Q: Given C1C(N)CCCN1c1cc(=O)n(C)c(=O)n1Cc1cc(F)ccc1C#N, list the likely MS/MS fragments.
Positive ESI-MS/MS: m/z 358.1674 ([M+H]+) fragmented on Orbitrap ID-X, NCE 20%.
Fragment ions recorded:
less abundant [5 to 30%]: 84.0807 [C5H10N+] / 151.0865 / 152.0505 / 169.0971 / 284.1193 [C16H15FN3O+] / 301.1457 [C16H18FN4O+]
abundant [over 30%]: 341.1404 [C18H18FN4O2+] / 358.1668 [C18H21FN5O2+]
